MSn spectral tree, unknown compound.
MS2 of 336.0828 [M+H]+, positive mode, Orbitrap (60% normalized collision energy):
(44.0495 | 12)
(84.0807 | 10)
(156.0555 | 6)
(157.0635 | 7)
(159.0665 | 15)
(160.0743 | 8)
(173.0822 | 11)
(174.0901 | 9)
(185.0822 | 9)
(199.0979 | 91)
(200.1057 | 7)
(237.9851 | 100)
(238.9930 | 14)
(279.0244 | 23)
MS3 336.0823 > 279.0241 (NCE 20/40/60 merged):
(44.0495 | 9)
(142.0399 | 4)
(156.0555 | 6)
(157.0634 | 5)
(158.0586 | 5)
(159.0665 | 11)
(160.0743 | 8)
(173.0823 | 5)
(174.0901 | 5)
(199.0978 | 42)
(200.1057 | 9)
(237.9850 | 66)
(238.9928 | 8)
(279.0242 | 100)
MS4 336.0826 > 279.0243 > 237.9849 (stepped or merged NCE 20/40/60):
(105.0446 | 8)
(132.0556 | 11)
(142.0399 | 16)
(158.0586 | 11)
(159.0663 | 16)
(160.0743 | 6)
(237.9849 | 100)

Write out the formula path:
C14H19BrN5+ -(C3H7N)-> C11H12BrN4+ -(C3H5)-> C8H7BrN4+
Provide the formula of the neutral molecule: C14H18BrN5. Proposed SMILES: CN1CCN(c2ncnc3c2c(Br)cn3C2CC2)CC1.
